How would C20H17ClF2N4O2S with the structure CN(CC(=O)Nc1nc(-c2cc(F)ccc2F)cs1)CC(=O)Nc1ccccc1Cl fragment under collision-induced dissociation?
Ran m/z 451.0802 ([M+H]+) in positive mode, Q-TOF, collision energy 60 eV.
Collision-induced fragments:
77.0387 / 3 C6H5+; 84.0446 / 3 C4H6NO+; 140.0264 / 100; 198.0192 / 4 C9H6F2NS+; 213.0295 / 6 C9H7F2N2S+; 225.0297 / 34 C10H7F2N2S+; 239.0087 / 8 C10H5F2N2OS+
CCS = 203.8
